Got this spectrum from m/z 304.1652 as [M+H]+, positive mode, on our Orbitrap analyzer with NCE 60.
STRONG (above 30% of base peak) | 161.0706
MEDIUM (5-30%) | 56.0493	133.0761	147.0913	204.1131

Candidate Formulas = C16H21N3O3 (-1.2 ppm), C12H25F3NO2P (+1.4 ppm), C9H18FN9O2 (+3.9 ppm), C11H24F3N3OS (-4.3 ppm); 13 CHNOPSFCl formulas within 5 ppm
Formula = C16H21N3O3
Fragments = 204.1131 C11H14N3O+; 161.0706 C9H9N2O+; 147.0913 C9H11N2+; 133.0761 C8H9N2+; 56.0493 C3H6N+
Rdbe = 8
Smiles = CC(C)(C)OC(=O)N1CCC2(CC1)C(=O)Nc1ncccc12
